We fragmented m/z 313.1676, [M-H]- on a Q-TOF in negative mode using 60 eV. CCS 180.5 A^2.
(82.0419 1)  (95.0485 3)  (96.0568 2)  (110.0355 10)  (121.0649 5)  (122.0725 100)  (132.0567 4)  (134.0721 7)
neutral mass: 314.1743
formula: C17H22N4O2
smiles: C1COC(c2nnc(C)[nH]2)C1CNC(=O)c1ccc(C)cc1C
